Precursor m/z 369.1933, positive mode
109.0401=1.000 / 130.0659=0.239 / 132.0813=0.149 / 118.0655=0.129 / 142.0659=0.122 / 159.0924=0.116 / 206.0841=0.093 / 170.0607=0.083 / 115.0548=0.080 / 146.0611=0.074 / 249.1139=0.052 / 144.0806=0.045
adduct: [M+H]+
neutral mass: 368.1848
candidate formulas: C13H24N10OS (+1.4 ppm), C20H24N4O3 (+3.2 ppm), C20H32O2S2 (+4.5 ppm); 57 CHNOPSFCl formulas within 10 ppm
formula: C20H24N4O3
fragments: 132.0813 C9H10N+, 130.0659 C9H8N+, 109.0401 C5H5N2O+
diagnostic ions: 159.0924 = tryptophan immonium; 130.0659 = indolylmethyl (quinolinium)
smiles: Cc1cc(C(=O)NC(Cc2c[nH]c3ccccc23)C(=O)O)nn1C(C)(C)C
instrument: Bruker timsTOF Pro 2
collision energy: 60 eV
ccs: 188.1
